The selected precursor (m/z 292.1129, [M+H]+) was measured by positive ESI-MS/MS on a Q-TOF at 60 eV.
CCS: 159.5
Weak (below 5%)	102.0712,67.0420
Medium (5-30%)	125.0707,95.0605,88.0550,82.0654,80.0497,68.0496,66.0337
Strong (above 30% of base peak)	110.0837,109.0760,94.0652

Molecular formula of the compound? C11H18FN3O3S. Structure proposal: Cc1nn(C)c(C)c1S(=O)(=O)N1CC(F)CC1CO.
